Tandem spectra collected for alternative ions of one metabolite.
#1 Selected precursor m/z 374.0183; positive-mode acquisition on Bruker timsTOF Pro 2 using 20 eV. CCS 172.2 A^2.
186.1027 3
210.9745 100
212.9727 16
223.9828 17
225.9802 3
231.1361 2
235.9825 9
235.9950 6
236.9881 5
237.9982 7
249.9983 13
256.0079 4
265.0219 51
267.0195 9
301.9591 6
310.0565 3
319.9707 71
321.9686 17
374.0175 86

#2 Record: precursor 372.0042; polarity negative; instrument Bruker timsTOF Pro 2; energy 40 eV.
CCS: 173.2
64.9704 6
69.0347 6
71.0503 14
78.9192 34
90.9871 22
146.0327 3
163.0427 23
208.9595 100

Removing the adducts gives 373.0110 from 374.0183 as [M+H]+; 373.0115 from 372.0042 as [M-H]-.
1. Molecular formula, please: C13H16BrN3O3S
2. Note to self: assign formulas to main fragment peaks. from the [M+H]+ precursor, 319.9707 C9H11BrN3O3S+, 301.9591 C9H9BrN3O2S+
3. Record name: N-{4-bromo-1H-pyrrolo[2,3-c]pyridin-5-yl}-2-(cyclopropylmethoxy)ethane-1-sulfonamide
4. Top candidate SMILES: O=S(=O)(CCOCC1CC1)Nc1ncc2[nH]ccc2c1Br
